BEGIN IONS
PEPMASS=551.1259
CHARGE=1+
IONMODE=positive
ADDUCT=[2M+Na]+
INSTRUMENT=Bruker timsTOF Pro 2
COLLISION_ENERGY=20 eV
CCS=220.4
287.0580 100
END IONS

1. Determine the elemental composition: C11H12N4O2S
2. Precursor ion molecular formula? C22H24N8NaO4S2+
